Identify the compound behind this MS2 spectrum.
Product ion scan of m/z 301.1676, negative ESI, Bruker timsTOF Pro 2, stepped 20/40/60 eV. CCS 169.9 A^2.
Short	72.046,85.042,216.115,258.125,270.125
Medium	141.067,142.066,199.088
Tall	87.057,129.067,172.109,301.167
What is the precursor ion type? [M-H]-
Give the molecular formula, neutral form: C16H22N4O2
2D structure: CNCCC(=O)NC(Cc1c[nH]c2ccccc12)C(=O)NC
